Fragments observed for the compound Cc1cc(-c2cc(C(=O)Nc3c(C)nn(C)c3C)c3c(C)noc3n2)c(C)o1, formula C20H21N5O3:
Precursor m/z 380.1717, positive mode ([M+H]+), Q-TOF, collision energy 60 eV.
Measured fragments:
(78.034,100)(C5H4N+)  (103.055,12)  (106.029,46)  (109.077,59)(C6H9N2+)  (115.055,9)  (116.050,11)  (117.057,7)  (120.045,16)  (124.088,13)(C6H10N3+)  (130.066,15)  (142.061,6)  (144.045,11)  (144.079,5)  (152.083,14)(C7H10N3O+)  (158.061,13)  (172.073,6)  (185.071,12)(C11H9N2O+)  (186.061,13)
Ion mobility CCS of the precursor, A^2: 206.3
